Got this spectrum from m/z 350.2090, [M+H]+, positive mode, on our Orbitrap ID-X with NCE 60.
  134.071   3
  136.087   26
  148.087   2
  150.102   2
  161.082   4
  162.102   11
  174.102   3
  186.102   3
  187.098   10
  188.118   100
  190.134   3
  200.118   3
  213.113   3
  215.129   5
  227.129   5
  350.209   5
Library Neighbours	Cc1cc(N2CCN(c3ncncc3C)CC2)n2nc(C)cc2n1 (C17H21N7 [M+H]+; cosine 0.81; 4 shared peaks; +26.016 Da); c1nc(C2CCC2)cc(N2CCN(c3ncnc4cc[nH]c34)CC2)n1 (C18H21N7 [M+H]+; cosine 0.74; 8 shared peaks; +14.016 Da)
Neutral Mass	349.2015
Formula	C19H23N7
Rdbe	12
Groups	piperidine; pyrimidine
Smiles	CCc1cnc(N2CCC(c3nnc4ccc(C5CC5)nn34)CC2)nc1
